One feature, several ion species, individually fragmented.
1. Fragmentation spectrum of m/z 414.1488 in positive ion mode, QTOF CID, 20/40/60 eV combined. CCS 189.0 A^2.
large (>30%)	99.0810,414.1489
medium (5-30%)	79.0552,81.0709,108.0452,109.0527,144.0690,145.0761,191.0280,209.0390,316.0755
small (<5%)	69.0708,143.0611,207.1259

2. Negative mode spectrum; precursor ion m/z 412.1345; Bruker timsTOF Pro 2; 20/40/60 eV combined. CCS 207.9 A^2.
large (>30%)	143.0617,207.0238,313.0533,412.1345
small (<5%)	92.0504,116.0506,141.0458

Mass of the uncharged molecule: 413.1415 from 414.1488 as [M+H]+, 413.1418 from 412.1345 as [M-H]-.
Question: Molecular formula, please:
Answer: C21H23N3O4S
Question: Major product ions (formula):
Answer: from the [M+H]+ precursor, 144.0690 C9H8N2+; 109.0527 C6H7NO+; 108.0452 C6H6NO+; 99.0810 C6H11O+; 81.0709 C6H9+
Question: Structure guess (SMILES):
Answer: O=S(=O)(Nc1ccc(OCC2CCOCC2)cc1)c1cnn(-c2ccccc2)c1
